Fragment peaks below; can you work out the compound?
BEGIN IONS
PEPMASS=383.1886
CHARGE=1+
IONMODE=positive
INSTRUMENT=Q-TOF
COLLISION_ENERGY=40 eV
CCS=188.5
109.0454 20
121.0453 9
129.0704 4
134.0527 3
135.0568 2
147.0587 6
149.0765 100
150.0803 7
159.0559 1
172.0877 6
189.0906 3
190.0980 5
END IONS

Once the [M+H]+ adduct is accounted for, M = 383.1886 - 1.0073 = 382.1813 Da.
Mass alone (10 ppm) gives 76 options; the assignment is C21H23FN4O2, error +2.1 ppm, RDBE 12.
Breaking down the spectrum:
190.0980 C10H12N3O+, loss of C11H12FNO
149.0765 C10H10F+, loss of C11H14N4O2
129.0704 C10H9+, loss of C11H15FN4O2
121.0453 C8H6F+, loss of C13H18N4O2
109.0454 C7H6F+, loss of C14H18N4O2; fluorobenzyl
Substructures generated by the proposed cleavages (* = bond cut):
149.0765 *C1(c2cccc(F)c2)CCC1
129.0704 *c1cccc(C2(*)CCC2)c1
Note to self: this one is NC(=O)c1cccnc1N1CCN(C(=O)C2(c3cccc(F)c3)CCC2)CC1, C21H23FN4O2.
